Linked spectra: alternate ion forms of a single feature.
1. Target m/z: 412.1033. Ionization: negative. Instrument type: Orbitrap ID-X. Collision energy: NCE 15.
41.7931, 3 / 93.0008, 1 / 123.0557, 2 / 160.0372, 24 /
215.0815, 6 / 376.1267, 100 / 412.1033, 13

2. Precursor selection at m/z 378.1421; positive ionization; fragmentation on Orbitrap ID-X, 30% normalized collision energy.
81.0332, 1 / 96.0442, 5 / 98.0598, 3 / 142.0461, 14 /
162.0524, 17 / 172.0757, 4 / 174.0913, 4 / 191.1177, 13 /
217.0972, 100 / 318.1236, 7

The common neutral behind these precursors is 377.1339 from 412.1033 as [M+Cl]-; 377.1348 from 378.1421 as [M+H]+.
Formula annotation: C19H18F3N3O2
Main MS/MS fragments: from the [M+H]+ precursor, 318.1236 C19H16N3O2+; 217.0972 C12H13N2O2+; 191.1177 C11H15N2O+; 162.0524 C7H7F3N+; 142.0461 C7H6F2N+
Please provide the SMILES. O=C(NCC1CC(=O)N(c2ccccc2)C1)Nc1ccccc1C(F)(F)F
